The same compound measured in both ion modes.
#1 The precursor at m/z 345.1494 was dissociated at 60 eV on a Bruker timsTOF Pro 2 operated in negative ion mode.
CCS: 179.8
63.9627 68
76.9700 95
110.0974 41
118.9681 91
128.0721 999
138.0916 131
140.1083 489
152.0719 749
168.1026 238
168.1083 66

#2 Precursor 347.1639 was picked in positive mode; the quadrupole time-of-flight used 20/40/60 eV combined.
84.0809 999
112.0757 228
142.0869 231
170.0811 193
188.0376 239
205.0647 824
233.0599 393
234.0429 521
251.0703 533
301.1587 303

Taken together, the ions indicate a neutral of 346.1567 from 345.1494 as [M-H]-; 346.1566 from 347.1639 as [M+H]+.
1. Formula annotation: C15H26N2O5S
2. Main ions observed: from the [M-H]- precursor, 152.0719 C8H10NO2-; 138.0916 C8H12NO-; 128.0721 C6H10NO2-; 118.9681 C2HNO3S-; 76.9700 CHO2S-
3. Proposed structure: CC1CCC(NS(=O)(=O)CC(=O)N2CCCCC2C(=O)O)CC1
